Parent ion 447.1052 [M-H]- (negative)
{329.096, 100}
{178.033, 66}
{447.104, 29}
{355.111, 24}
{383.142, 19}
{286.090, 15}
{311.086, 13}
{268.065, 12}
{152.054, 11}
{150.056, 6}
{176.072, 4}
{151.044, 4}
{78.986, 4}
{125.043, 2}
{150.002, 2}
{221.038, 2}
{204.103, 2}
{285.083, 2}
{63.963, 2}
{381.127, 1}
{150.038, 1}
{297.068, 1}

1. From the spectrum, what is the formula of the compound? C21H24N2O5S2
2. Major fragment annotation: 355.111 C19H19N2O3S-, 329.096 C17H17N2O3S-, 178.033 C9H8NOS-
3. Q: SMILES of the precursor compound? COc1ccccc1C(=O)Nc1sc2c(c1C(=O)NC1CCS(=O)(=O)C1)CCCC2
4. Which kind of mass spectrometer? Bruker timsTOF Pro 2
5. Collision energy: 40 eV
6. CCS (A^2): 205.4
